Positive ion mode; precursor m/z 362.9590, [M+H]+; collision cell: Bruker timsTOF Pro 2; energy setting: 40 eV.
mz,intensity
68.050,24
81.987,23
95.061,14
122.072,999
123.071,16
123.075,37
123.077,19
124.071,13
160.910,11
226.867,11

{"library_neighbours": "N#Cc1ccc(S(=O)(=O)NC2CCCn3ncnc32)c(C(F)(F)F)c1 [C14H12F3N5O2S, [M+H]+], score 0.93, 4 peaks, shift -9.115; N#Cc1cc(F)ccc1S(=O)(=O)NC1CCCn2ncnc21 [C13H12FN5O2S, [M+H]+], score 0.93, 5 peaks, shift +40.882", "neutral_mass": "361.9507", "formula": "C10H11BrN4O2S2", "smiles": "Brc1ccsc1S(=O)(=O)NC1CCCn2ncnc21"}
